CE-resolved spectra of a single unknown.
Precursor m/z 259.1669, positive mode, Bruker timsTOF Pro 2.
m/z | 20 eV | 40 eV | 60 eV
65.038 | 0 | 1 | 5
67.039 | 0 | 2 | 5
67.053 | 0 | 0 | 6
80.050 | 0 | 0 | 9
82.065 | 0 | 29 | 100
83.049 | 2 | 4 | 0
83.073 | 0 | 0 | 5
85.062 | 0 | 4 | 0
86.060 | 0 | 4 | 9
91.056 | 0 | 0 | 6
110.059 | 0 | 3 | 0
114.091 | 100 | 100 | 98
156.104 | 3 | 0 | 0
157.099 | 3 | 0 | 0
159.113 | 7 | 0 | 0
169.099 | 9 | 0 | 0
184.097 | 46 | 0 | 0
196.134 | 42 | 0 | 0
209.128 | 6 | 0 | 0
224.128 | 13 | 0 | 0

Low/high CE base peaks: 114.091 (C6H12NO+) / 82.065 (C5H8N+).
Precursor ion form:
[M+H]+
Which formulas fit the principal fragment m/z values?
224.128 C12H18NO3+; 196.134 C11H18NO2+; 184.097 C9H14NO3+; 114.091 C6H12NO+; 82.065 C5H8N+
Which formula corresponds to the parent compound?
C12H22N2O4
Top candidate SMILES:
COCC1(C(N)=O)CCCN1C(=O)CC(C)(C)O
